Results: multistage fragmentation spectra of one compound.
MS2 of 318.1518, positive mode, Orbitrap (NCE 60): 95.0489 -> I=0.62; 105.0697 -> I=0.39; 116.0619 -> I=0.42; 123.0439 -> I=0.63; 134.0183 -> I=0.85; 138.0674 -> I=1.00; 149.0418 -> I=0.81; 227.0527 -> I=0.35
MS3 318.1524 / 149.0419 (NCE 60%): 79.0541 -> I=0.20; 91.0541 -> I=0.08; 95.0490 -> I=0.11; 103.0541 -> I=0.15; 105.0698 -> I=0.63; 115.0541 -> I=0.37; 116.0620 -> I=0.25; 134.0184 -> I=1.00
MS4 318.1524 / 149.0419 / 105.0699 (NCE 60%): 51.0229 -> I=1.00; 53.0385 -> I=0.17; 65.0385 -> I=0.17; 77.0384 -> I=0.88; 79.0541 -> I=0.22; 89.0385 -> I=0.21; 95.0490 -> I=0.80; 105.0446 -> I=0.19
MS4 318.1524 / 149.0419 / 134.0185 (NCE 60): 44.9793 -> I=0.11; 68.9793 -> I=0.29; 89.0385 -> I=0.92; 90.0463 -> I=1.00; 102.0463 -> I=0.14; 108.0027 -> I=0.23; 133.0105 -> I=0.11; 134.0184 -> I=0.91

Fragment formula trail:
C18H24NO2S+, minus C9H15NO2 gives C9H9S+, minus CS gives C8H9+
C18H24NO2S+, minus C9H15NO2 gives C9H9S+, minus CH3 gives C8H6S+
ADDUCT: [M+H]+
FORMULA: C18H23NO2S
SMILES: CNC(C)Cc1ccccc1Sc1ccc(OC)c(OC)c1
NAME: N-(2-{2-[(3,4-dimethoxyphenyl)sulfanyl]phenyl}-1-methylethyl)-N-methylamine
